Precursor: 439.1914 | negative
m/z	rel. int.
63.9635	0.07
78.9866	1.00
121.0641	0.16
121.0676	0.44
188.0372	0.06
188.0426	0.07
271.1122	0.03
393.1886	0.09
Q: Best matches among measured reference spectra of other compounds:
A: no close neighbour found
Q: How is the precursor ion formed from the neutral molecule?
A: [M+HCOO]-
Q: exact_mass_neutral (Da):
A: 394.1926
Q: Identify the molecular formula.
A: C20H30N2O4S
Q: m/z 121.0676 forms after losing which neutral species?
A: C16H18N2O5
Q: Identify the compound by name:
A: 4-(3,4-dimethylphenoxy)-N-{[1-(methanesulfonylmethyl)cyclopropyl]methyl}piperidine-1-carboxamide
Q: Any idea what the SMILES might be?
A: O=S(C)(=O)CC1(CNC(=O)N2CCC(Oc3ccc(C)c(C)c3)CC2)CC1
Q: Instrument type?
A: Bruker timsTOF Pro 2
Q: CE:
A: 40 eV
Q: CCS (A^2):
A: 216.4
